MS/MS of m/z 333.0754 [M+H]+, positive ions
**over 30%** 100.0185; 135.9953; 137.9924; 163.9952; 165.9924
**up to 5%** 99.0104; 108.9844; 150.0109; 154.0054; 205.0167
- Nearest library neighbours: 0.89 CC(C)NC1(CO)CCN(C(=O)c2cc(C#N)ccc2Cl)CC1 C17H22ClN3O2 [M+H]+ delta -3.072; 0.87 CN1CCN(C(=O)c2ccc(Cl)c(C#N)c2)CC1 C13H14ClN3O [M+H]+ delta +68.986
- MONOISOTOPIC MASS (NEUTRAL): 332.0676
- Formula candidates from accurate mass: C15H13ClN4O3 (+1.5 ppm), C10H14Cl2N8O (+4.1 ppm), C13H17FN2O3S2 (+5.0 ppm); 98 CHNOPSFCl formulas within 10 ppm
- Molecular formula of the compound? C15H13ClN4O3
- Top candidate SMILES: Cc1nc(C2CN(C(=O)c3cc(C#N)ccc3Cl)CCO2)no1
- What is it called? 4-chloro-3-[2-(5-methyl-1,2,4-oxadiazol-3-yl)morpholine-4-carbonyl]benzonitrile
- MS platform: Bruker timsTOF Pro 2
- Energy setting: 60 eV
- CCS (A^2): 171.5
